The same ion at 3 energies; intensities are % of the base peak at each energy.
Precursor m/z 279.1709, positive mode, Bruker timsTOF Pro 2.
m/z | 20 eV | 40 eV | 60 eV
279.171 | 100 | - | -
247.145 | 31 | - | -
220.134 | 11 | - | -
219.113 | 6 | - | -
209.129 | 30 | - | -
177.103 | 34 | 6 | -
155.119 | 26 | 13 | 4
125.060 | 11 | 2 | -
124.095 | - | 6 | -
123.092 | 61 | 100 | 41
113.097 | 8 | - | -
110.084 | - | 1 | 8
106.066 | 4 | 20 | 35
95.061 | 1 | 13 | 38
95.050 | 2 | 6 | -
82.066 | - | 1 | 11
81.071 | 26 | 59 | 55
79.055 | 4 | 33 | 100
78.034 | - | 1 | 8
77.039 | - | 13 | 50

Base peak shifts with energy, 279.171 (C15H23N2O3+) first, then 79.055 (C6H7+) at the top of the ramp.
Adduct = [M+H]+
Fragments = 247.145 C14H19N2O2+, 220.134 C13H18NO2+, 209.129 C11H17N2O2+, 177.103 C10H13N2O+, 155.119 C8H15N2O+, 123.092 C7H11N2+, 95.061 C5H7N2+, 81.071 C6H9+
Formula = C15H22N2O3
Smiles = O1CCC2(C1)CC2c1nc(C2(COC)CCCC2)no1
